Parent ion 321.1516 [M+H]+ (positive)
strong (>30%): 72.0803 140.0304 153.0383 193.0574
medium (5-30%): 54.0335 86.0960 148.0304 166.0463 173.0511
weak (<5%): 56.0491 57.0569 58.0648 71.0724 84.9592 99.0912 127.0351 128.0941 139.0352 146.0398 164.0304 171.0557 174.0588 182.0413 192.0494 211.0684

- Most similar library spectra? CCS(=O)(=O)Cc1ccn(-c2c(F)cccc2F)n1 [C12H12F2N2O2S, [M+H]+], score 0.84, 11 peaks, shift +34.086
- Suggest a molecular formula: C16H18F2N4O
- Key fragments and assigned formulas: 193.0574 C10H7F2N2+, 173.0511 C10H6FN2+, 164.0304 C9H4F2N+, 146.0398 C9H5FN+, 86.0960 C5H12N+, 72.0803 C4H10N+, 54.0335 C3H4N+
- Give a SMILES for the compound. CC1CN(Cc2ccn(-c3c(F)cccc3F)n2)CC(=O)N1C
- Which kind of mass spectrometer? Orbitrap ID-X
- CE: NCE 60
